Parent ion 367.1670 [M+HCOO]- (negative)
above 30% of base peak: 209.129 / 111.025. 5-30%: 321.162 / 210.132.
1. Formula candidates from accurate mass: C17H23FN2O3 (-1.5 ppm), C10H20F2N8O2 (+3.3 ppm), C15H23ClN6 (+4.7 ppm), C12H27ClN6S (-5.7 ppm); 28 CHNOPSFCl formulas within 10 ppm
2. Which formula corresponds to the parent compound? C17H23FN2O3
3. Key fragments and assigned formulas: 321.162 C17H22FN2O3-; 209.129 C11H17N2O2-; 111.025 C6H4FO-
4. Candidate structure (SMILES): CCNC(=O)C1(NC(=O)CCOc2ccc(F)cc2)CCCC1
5. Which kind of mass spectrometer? Bruker timsTOF Pro 2
6. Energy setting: 20 eV
7. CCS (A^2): 185.5
